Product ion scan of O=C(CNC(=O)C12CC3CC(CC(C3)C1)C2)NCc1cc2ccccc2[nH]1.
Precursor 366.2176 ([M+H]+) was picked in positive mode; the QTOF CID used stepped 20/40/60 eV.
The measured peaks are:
big peaks (above 30% of base peak) | 130.066
mid-size peaks (5-30%) | 135.117, 220.134
small peaks (below 5%) | 103.055, 366.218
